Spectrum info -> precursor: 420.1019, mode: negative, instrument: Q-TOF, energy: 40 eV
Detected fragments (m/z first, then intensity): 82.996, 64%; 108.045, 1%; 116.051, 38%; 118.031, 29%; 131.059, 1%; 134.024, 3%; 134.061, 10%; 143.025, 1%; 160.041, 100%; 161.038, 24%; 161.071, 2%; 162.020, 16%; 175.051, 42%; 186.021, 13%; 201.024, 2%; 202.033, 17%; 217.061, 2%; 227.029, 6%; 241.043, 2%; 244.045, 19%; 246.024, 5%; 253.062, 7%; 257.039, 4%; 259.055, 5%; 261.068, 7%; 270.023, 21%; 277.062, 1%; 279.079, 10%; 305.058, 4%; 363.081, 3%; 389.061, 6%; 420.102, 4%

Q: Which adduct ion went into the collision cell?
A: [M-H]-
Q: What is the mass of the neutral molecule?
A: 421.1096
Q: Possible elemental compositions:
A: C22H19N3O4S (-1.1 ppm), C12H24ClN3O11 (-1.8 ppm), C14H19Cl2F2N9 (-4.0 ppm), C24H17F2NO4 (-8.0 ppm); 206 CHNOPSFCl formulas within 10 ppm
Q: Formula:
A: C22H19N3O4S
Q: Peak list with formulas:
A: 270.023 C14H8NO3S-; 244.045 C13H10NO2S-; 202.033 C11H8NOS-; 175.051 C9H7N2O2-; 160.041 C9H6NO2-; 118.031 C7H4NO-; 116.051 C8H6N-; 82.996 C4H3S-
Q: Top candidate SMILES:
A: CNC(=O)C1CN(C(=O)c2cccc(NC(=O)c3cccs3)c2)c2ccccc2O1
